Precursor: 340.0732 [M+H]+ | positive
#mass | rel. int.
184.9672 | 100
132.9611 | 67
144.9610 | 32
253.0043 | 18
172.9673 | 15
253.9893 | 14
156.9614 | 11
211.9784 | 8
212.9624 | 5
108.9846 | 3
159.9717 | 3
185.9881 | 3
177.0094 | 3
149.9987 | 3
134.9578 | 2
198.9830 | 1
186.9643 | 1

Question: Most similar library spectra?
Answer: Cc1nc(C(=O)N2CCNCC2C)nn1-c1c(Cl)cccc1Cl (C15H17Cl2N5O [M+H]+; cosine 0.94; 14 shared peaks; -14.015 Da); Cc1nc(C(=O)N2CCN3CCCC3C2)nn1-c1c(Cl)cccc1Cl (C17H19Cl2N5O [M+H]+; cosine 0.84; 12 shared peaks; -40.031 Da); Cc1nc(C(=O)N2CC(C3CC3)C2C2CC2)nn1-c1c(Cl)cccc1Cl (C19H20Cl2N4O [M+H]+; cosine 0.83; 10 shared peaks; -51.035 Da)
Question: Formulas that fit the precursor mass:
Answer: C14H15Cl2N5O (+1.6 ppm), C9H14FN5O6S (+3.1 ppm), C14H17ClF3NOS (-3.6 ppm), C8H13F4N3O7 (-9.0 ppm); 96 CHNOPSFCl formulas within 10 ppm
Question: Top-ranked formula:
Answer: C14H15Cl2N5O
Question: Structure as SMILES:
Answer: Cc1nc(C(=O)N2CCNCC2)nn1-c1c(Cl)cccc1Cl
Question: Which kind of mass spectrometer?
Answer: Bruker timsTOF Pro 2
Question: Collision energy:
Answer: 60 eV
Question: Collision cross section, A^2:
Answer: 172.8
